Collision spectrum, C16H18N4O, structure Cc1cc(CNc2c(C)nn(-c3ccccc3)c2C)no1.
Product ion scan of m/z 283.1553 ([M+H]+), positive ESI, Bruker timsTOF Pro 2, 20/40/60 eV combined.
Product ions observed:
77.0397[16]
102.0475[8]
104.0507[14]
118.0662[31]
145.0771[28]
169.0773[10]
171.0918[9]
183.0927[10]
186.1035[26]
187.1114[96]
200.1191[33]
283.1565[100]
Collision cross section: 167.1
